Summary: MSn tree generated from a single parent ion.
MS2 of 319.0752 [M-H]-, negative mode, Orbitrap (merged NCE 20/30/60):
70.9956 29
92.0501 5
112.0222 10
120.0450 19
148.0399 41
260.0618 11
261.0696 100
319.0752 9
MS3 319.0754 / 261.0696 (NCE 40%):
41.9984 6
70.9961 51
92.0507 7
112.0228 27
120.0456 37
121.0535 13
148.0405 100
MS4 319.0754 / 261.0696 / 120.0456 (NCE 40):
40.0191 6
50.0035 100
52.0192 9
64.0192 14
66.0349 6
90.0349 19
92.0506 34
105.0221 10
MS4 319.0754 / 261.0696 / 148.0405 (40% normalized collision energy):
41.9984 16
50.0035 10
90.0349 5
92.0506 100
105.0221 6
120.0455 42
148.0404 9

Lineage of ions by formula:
C15H15N2O4S-, minus C2H2O2 gives C13H13N2O2S-, minus C6H7NOS gives C7H6NO-
C15H15N2O4S-, minus C2H2O2 gives C13H13N2O2S-, minus C5H7NS gives C8H6NO2-
formula: C15H16N2O4S
smiles: Cc1nc(C)c(C(=O)Nc2ccc(OCC(=O)O)cc2C)s1
